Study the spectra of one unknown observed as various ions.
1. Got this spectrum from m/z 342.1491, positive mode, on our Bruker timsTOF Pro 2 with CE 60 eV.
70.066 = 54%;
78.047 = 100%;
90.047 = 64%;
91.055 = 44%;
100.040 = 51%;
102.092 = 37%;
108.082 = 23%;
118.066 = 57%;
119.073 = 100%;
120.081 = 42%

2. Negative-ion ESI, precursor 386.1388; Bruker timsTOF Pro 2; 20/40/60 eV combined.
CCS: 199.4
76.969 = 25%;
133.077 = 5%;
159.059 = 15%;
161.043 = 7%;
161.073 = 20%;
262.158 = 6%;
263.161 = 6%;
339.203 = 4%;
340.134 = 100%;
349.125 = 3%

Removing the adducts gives 341.1418 from 342.1491 as [M+H]+, 341.1406 from 386.1388 as [M+HCOO]-.
Proposed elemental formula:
C15H23N3O4S
Exercise: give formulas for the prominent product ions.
from the [M+HCOO]- precursor, 340.134 C15H22N3O4S-; 262.158 C14H20N3O2-; 161.073 C9H9N2O-; 133.077 C8H9N2-; 76.969 CHO2S-
Canonical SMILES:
COC1CCN(C(=O)NCc2cccc(N(C)S(C)(=O)=O)c2)C1
Compound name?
(3S)-3-methoxy-N-{[3-(N-methylmethanesulfonamido)phenyl]methyl}pyrrolidine-1-carboxamide
